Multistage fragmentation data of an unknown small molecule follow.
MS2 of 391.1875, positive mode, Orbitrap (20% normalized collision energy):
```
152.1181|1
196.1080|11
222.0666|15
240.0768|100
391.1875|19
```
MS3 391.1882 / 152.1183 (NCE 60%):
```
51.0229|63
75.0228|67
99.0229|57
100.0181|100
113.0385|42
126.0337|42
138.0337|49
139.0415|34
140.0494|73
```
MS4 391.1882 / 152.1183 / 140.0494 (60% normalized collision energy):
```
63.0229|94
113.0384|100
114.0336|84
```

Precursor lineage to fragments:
C21H23N6O2+, minus C13H9N3O2 gives C8H14N3+
Precursor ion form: [M+H]+. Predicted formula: C21H22N6O2. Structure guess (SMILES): O=C(c1cnn2c(-c3ccccc3)ccnc12)N1CCC(N2CCNC2=O)CC1.
